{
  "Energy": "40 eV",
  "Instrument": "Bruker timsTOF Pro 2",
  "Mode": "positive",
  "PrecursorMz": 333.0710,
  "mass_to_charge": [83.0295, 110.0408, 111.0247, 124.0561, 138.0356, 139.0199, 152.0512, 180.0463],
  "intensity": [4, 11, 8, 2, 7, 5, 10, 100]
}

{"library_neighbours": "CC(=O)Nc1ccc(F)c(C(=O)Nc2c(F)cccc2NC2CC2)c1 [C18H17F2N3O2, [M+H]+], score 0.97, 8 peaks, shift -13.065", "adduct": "[M+H-NH3]+", "neutral_mass": "349.0896", "candidate_formulas": "C9H16FN9OS2 (-0.2 ppm), C16H16FN3O3S (+1.8 ppm), C9H17F2N3O9 (-8.6 ppm); 99 CHNOPSFCl formulas within 10 ppm", "formula": "C16H16FN3O3S", "fragments": "180.0463 C9H7FNO2+, 152.0512 C8H7FNO+, 138.0356 C7H5FNO+, 110.0408 C6H5FN+", "smiles": "CC(=O)Nc1ccc(F)c(C(=O)Nc2sc(C)c(C)c2C(N)=O)c1", "name": "2-(5-acetamido-2-fluorobenzamido)-4,5-dimethylthiophene-3-carboxamide"}
